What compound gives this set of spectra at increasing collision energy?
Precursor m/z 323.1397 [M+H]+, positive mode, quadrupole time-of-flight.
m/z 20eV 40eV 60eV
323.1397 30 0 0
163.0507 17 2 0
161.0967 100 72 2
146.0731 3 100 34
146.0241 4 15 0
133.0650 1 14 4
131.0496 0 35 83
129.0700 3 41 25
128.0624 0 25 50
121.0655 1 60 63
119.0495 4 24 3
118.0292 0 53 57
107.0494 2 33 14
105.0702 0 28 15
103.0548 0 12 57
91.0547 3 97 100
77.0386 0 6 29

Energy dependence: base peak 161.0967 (C11H13O+) at low CE -> 91.0547 (C7H7+) at high CE.
{"fragments": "163.0507 C8H7N2O2+, 161.0967 C11H13O+, 146.0731 C10H10O+, 146.0241 C8H4NO2+, 133.0650 C9H9O+, 131.0496 C9H7O+, 129.0700 C10H9+, 128.0624 C10H8+", "formula": "C19H18N2O3", "smiles": "COc1cccc(C2CC(NC(=O)c3nccc4occc34)C2)c1", "name": "N-[(1r,3r)-3-(3-methoxyphenyl)cyclobutyl]furo[3,2-c]pyridine-4-carboxamide"}
